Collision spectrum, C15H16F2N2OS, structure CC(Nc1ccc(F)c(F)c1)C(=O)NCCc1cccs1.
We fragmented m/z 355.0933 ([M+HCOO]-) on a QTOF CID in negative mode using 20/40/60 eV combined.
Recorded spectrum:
>30% | 309.0878 [C15H15F2N2OS-] 199.0688 [C9H9F2N2O-] 128.0318 [C6H4F2N-]
5-30% | 154.0472 [C8H6F2N-] 113.0235
<5% | 97.0114 [C5H5S-] 113.0181 96.0031
